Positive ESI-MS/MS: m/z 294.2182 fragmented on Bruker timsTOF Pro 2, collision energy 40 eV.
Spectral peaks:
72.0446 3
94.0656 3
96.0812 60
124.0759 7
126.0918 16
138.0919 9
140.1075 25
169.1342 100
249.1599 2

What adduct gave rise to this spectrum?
[M+H]+
Which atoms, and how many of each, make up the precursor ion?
C16H28N3O2+
Label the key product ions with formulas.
169.1342 C9H17N2O+; 140.1075 C8H14NO+; 138.0919 C8H12NO+; 126.0918 C7H12NO+; 96.0812 C6H10N+
So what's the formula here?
C16H27N3O2
Determine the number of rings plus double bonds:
5
Candidate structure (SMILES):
C1(C(=O)N(C)C)CCN(Cc2ncc(C(C)(C)C)o2)CC1
